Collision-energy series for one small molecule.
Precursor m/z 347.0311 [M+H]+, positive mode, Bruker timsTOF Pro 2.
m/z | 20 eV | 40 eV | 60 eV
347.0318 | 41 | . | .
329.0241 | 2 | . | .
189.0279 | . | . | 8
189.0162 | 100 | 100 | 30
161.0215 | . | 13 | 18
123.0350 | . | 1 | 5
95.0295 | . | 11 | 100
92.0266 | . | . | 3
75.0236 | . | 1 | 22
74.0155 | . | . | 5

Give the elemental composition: C13H9F3N2O4S
Structure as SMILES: COC(=O)c1cnc(NC(=O)c2ccc(OC(F)(F)F)cc2)s1
